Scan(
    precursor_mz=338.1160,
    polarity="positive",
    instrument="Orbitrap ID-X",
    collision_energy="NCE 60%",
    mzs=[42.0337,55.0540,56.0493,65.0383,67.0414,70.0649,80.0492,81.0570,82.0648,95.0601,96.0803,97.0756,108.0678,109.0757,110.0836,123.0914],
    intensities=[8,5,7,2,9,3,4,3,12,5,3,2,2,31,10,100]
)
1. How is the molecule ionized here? [M+H]+
2. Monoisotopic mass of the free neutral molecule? 337.1096
3. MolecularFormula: C15H19N3O4S
4. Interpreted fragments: 123.0914 C7H11N2+; 110.0836 C6H10N2+; 109.0757 C6H9N2+
5. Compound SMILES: COC(=O)c1ccc(S(=O)(=O)NCCc2cc(C)n(C)n2)cc1
